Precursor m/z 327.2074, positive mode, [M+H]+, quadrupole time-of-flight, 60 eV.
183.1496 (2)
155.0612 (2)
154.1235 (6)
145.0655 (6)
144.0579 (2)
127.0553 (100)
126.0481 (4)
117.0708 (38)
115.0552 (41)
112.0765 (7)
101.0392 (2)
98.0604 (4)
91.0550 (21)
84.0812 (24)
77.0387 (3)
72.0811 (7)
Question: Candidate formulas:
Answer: C14H32Cl2N4 (-0.9 ppm), C20H26N2O2 (+2.1 ppm), C15H27ClN6 (+4.8 ppm); 27 CHNOPSFCl formulas within 10 ppm
Question: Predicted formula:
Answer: C20H26N2O2
Question: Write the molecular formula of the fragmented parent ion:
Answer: C20H27N2O2+
Question: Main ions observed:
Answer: 127.0553 C10H7+; 117.0708 C9H9+; 115.0552 C9H7+
Question: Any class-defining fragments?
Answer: 91.0550 = benzyl/tropylium, 84.0812 = tetrahydropyridinium (piperidine type), 77.0387 = phenyl
Question: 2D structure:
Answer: O=C(C1CCCN(C(=O)C2CC2c2ccccc2)C1)N1CCCC1
